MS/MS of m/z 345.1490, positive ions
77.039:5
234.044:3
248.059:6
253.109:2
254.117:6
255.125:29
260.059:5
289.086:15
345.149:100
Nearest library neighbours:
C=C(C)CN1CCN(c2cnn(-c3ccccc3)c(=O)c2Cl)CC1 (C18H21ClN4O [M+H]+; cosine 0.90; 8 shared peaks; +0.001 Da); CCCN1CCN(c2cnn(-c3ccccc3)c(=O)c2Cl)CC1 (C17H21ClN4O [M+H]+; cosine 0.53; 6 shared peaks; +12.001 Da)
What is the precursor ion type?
[M+Na]+
Computed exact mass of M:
322.1605
Which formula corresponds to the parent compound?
C16H20F2N4O
Fragment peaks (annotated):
255.125 C14H15N4O+, 254.117 C14H14N4O+
Which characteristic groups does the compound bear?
amide, tertiary amine, pyridine, piperidine, imidazole
Give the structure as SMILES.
Cc1ccn2cc(C(=O)NC3CCN(CC(F)F)CC3)nc2c1
Instrument:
Bruker timsTOF Pro 2
Energy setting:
stepped 20/40/60 eV
Collision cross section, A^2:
189.8
